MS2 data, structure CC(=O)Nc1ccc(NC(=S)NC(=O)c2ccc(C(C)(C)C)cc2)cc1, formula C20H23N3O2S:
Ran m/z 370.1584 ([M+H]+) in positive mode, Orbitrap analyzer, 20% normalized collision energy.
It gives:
m/e,norm. int.,Ion
151.087,11,C8H11N2O+
161.096,65,C11H13O+
178.123,100,C11H16NO+
193.043,5,C9H9N2OS+
370.159,7,C20H24N3O2S+
